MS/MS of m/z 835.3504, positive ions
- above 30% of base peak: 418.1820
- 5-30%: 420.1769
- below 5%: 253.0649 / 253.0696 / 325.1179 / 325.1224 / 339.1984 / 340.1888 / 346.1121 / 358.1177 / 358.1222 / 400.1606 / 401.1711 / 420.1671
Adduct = [2M+H]+
Neutral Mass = 417.1722
Formula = C21H27N3O4S
Groups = amide, alcohol, tertiary amine, sulfonamide, benzene ring, piperazine
Smiles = CCC(CO)N1CCN(S(=O)(=O)c2cccc(C(=O)Nc3ccccc3)c2)CC1
Name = 3-{[4-(1-hydroxybutan-2-yl)piperazin-1-yl]sulfonyl}-N-phenylbenzamide
Instrument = Bruker timsTOF Pro 2
Collision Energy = 20/40/60 eV combined
Ccs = 284.0
